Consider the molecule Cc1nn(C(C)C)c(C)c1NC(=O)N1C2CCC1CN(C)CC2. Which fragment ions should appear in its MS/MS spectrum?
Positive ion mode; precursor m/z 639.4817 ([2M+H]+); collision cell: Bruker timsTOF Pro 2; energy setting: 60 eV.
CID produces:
84.0821[10%]
110.0961[6%]
113.1094[5%]
139.0868[21%]
141.1390[81%]
167.1202[14%]
180.1160[30%]
320.2422[100%]
CCS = 260.9
